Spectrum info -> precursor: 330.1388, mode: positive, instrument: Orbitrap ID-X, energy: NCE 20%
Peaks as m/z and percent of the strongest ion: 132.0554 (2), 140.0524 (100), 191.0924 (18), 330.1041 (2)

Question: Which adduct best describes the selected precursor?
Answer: [M+H]+
Question: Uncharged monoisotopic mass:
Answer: 329.1310
Question: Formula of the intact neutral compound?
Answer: C16H19N5OS
Question: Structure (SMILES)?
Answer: Cc1nc(C)c(C(C)N(C)C(=O)Cn2ncc3cccnc32)s1
